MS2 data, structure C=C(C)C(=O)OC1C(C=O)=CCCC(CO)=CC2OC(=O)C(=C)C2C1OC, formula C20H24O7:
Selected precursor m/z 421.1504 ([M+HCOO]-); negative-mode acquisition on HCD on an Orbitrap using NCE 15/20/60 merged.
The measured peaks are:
* 44.9978 : 1000 CHO2-
* 85.0292 : 181 C4H5O2-
* 213.0916 : 50 C14H13O2-
* 215.1071 : 47 C14H15O2-
* 227.0705 : 73 C14H11O3-
* 257.0807 : 209 C15H13O4-
* 259.0963 : 189 C15H15O4-
* 289.1068 : 312 C16H17O5-
